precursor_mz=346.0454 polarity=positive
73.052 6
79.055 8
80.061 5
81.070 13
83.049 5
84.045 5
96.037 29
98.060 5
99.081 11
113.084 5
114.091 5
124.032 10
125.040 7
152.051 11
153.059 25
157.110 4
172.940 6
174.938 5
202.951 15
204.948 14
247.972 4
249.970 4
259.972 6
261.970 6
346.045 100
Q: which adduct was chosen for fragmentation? [M+H]+
Candidate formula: C14H17BrFNO3
For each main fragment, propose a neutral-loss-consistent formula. 202.951 C7H5BrFO+, 153.059 C8H8FNO+, 152.051 C8H7FNO+, 124.032 C7H5FO+, 99.081 C6H11O+, 96.037 C6H5F+, 81.070 C6H9+, 79.055 C6H7+
Proposed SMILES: O=C(COc1ccc(F)cc1Br)NCC1CCCOC1
Proper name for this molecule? 2-(2-bromo-4-fluorophenoxy)-N-[(oxan-3-yl)methyl]acetamide
Which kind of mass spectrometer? Bruker timsTOF Pro 2
Which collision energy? stepped 20/40/60 eV
CCS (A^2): 167.4
